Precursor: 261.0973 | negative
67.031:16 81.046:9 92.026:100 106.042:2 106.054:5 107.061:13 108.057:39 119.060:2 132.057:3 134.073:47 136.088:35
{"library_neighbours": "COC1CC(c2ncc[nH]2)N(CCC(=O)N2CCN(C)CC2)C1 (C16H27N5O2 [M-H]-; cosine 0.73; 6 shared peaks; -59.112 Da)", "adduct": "[M-H]-", "neutral_mass": "262.1041", "formula": "C10H13F3N4O", "fragments": "136.088 C7H10N3-; 134.073 C7H8N3-; 108.057 C5H6N3-; 107.061 C6H7N2-; 106.054 C6H6N2-; 81.046 C4H5N2-", "smiles": "O=C(NCC(F)(F)F)N1CCCC1c1ccn[nH]1", "instrument": "Bruker timsTOF Pro 2", "collision_energy": "60 eV", "ccs": "153.2"}
